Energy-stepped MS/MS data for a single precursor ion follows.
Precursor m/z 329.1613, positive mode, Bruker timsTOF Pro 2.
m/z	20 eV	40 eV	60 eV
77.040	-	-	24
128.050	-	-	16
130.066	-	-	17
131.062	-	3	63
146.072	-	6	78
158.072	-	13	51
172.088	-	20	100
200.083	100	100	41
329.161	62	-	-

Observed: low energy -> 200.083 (C11H10N3O+) base peak; high energy -> 172.088 (C10H10N3+) base peak.
- Which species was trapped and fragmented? [M+H]+
- Formula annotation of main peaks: 200.083 C11H10N3O+, 172.088 C10H10N3+, 158.072 C9H8N3+, 146.072 C8H8N3+, 77.040 C6H5+
- Formula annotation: C17H20N4O3
- What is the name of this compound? 1-[3-(4-phenyl-4H-1,2,4-triazol-3-yl)propanoyl]piperidine-3-carboxylic acid
- Structure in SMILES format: O=C(O)C1CCCN(C(=O)CCc2nncn2-c2ccccc2)C1
